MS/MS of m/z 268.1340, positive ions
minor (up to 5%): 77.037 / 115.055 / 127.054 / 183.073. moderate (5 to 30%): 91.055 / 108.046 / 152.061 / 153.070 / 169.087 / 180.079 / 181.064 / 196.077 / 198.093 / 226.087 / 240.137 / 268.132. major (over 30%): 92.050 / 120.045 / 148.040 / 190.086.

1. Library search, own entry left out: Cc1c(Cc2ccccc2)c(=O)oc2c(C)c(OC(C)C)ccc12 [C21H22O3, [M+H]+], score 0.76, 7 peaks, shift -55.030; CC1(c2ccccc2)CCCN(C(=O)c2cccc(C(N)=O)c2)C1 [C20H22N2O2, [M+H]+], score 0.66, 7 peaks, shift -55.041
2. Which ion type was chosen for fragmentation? [M+H-CH3OH]+
3. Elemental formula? C18H21NO3
4. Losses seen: CO (carbon monoxide) to 240.137; C3H6 (propene) to 226.087; C6H6 (benzene) to 190.086
5. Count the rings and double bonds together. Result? 9
6. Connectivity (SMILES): CCCOc1ccccc1NC(=O)C(OC)c1ccccc1
7. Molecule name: 2-methoxy-2-phenyl-N-(2-propoxyphenyl)acetamide
8. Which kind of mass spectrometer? Bruker timsTOF Pro 2
9. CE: stepped 20/40/60 eV
